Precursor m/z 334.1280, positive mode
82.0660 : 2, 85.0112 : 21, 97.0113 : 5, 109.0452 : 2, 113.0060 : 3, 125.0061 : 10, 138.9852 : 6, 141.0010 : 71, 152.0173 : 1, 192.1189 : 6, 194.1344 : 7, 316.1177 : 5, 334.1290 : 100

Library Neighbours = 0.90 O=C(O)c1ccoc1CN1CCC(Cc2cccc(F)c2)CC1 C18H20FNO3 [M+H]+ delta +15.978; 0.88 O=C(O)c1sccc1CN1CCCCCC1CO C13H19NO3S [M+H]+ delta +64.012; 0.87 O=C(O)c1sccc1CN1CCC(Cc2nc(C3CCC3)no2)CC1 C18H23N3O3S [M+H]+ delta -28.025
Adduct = [M+H]+
Neutral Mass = 333.1199
Formula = C18H20FNO2S
Rdbe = 9
Smiles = O=C(O)c1sccc1CN1CCC(Cc2ccccc2F)CC1
Instrument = Bruker timsTOF Pro 2
Collision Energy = stepped 20/40/60 eV
Ccs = 178.6
